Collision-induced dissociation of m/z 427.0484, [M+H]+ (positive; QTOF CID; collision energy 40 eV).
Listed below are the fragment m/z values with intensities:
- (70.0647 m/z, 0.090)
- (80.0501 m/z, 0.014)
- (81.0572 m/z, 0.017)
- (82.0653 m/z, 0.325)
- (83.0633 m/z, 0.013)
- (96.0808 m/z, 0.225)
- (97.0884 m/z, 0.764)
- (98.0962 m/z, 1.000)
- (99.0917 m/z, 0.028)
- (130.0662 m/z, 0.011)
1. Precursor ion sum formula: C18H21BrFN2O2S+
2. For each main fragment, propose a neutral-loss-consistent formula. 98.0962 C6H12N+, 97.0884 C6H11N+, 96.0808 C6H10N+, 82.0653 C5H8N+, 70.0647 C4H8N+
3. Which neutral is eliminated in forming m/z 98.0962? C12H9BrFNO2S
4. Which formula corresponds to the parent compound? C18H20BrFN2O2S
5. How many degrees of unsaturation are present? 9
6. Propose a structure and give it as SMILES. CN1CCC(N(c2ccc(Br)cc2)S(=O)(=O)c2cccc(F)c2)CC1
7. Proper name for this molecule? N-(4-bromophenyl)-3-fluoro-N-(1-methylpiperidin-4-yl)benzene-1-sulfonamide
